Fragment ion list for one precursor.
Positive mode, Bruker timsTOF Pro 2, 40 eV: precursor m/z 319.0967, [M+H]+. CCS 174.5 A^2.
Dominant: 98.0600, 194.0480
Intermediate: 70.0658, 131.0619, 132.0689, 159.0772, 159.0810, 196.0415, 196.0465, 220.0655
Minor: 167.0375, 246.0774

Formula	C15H15ClN4O2
Smiles	O=C1CCCC(C(=O)Nc2ccn(-c3ccccc3Cl)n2)N1
Name	(2R)-N-[1-(2-chlorophenyl)-1H-pyrazol-3-yl]-6-oxopiperidine-2-carboxamide
